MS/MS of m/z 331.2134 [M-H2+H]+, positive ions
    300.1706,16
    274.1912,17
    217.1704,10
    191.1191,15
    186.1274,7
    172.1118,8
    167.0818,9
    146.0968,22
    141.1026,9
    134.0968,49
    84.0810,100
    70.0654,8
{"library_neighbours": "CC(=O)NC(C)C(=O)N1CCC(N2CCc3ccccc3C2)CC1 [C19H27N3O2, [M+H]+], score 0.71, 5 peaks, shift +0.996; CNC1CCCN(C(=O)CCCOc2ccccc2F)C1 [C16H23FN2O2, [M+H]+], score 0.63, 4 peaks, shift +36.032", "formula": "C18H28N4O2", "fragments": "300.1706 C17H22N3O2+, 191.1191 C11H15N2O+, 167.0818 C8H11N2O2+, 141.1026 C7H13N2O+, 84.0810 C5H10N+, 70.0654 C4H8N+", "smiles": "CN(C)C(=O)CCN1CCC(Oc2cccnc2N2CCCC2)C1", "name": "N,N-dimethyl-3-(3-{[2-(pyrrolidin-1-yl)pyridin-3-yl]oxy}pyrrolidin-1-yl)propanamide", "instrument": "Bruker timsTOF Pro 2", "collision_energy": "40 eV", "ccs": "171.2"}
